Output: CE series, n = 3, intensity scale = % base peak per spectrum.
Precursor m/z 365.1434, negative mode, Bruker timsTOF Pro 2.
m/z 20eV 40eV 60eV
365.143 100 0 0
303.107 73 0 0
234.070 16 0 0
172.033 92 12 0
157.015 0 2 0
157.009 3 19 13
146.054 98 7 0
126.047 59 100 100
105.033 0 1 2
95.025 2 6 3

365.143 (C17H19F2N4O3-) is most intense at low collision energy but is overtaken by 126.047 (C5H5FN3-) at high collision energy.
By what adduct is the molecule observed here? [M-H]-
Annotate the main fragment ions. 303.107 C15H13F2N4O-; 172.033 C6H4F2N3O-; 146.054 C5H6F2N3-; 126.047 C5H5FN3-
Candidate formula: C17H20F2N4O3
Inferred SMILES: Cn1cc(NC(=O)NCC2(c3ccccc3)COCCO2)c(C(F)F)n1
